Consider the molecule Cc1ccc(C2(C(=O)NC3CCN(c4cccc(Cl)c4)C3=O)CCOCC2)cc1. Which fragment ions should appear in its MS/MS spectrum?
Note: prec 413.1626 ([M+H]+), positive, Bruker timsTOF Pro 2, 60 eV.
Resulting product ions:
mz	Int.	ion
117.071	1000	C9H9+
105.070	791	C8H9+
119.087	546	C9H11+
145.102	475	C11H13+
131.086	374	C10H11+
140.027	255	C7H7ClN+
142.078	212	C11H10+
91.055	189	C7H7+
130.078	155	C10H10+
115.055	149	C9H7+
157.102	108	C12H13+
129.070	71	C10H9+
83.050	36	C5H7O+
141.071	35	C11H9+
103.055	29	C8H7+
77.039	26	C6H5+
128.063	25	C10H8+
79.054	24	C6H7+
147.081	24	C10H11O+
175.113	21	C12H15O+
Ion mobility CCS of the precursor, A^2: 204.5
